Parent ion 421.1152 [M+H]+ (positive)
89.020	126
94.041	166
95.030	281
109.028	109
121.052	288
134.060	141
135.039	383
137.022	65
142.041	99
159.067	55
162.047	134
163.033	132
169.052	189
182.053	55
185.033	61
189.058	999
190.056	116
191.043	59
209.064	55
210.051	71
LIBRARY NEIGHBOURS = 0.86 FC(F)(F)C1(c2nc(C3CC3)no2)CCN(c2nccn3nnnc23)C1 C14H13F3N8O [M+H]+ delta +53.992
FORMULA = C17H12F4N8O
FRAGMENTS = 135.039 C4H3N6+; 109.028 C4H4F3+; 89.020 C4H3F2+
SMILES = Fc1ccc(-c2noc(C3(C(F)(F)F)CCN(c4nccn5nnnc45)C3)n2)cc1
INSTRUMENT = Bruker timsTOF Pro 2
COLLISION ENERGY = 60 eV
CCS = 193.2
